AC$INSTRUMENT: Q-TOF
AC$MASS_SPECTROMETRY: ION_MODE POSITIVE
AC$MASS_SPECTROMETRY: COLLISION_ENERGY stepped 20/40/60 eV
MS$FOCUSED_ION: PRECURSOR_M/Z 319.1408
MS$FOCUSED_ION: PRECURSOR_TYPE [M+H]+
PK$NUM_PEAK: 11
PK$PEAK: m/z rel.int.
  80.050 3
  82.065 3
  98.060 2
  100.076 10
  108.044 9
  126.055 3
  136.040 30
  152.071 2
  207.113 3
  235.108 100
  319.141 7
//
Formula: C15H18N4O4
Groups: amide, morpholine
Smiles: Cc1noc(C2C(C)OCCN2C(=O)c2cc(C3CC3)no2)n1
